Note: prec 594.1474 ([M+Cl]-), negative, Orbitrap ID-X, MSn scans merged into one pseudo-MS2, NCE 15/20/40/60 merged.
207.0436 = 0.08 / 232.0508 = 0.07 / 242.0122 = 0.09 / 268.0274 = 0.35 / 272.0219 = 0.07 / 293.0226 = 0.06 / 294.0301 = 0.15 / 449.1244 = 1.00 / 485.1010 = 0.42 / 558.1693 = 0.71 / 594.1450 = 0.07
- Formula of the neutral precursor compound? C30H27ClFN5O3
- For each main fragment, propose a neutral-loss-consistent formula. 558.1693 C30H26ClFN5O3-
- Proposed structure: CC#CC(=NOCC1COCCN1)c1ccc2ncnc(Nc3ccc(OCc4cccc(F)c4)c(Cl)c3)c2c1
- Best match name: Epertinib
